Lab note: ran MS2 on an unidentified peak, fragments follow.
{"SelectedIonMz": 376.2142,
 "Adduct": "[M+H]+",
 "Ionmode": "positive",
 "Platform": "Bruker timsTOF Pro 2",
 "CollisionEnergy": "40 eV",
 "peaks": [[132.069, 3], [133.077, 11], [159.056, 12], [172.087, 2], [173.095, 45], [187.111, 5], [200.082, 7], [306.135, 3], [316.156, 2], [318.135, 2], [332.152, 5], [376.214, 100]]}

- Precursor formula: C22H26N5O+
- Exercise: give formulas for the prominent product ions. 173.095 C12H13O+; 159.056 C9H7N2O+; 133.077 C8H9N2+
- Loss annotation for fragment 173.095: C10H13N5
- Elemental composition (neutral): C22H25N5O
- Substructure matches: amide, aniline nitrogen, benzene ring
- Compound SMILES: C(C)(C)C1CN(C(=O)c2ccc(-n3nc(C)nc3C)cc2)c2ccccc2N1
